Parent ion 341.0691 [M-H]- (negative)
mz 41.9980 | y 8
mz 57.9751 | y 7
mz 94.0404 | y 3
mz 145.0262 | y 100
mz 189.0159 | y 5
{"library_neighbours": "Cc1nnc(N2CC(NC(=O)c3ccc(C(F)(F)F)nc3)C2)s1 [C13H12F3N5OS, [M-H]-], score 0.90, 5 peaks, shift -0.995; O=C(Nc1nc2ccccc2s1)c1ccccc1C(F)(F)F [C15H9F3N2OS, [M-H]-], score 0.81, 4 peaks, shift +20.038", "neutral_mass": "342.0762", "candidate_formulas": "C12H16F2O9 (+0.4 ppm), C14H13F3N4OS (+0.5 ppm), C13H12F2N4O5 (-3.5 ppm); 53 CHNOPSFCl formulas within 5 ppm", "formula": "C14H13F3N4OS", "fragments": "41.9980 CNO-", "smiles": "Cc1nnc(N2CC(NC(=O)c3ccccc3C(F)(F)F)C2)s1", "instrument": "Orbitrap ID-X", "collision_energy": "60% (normalized)"}
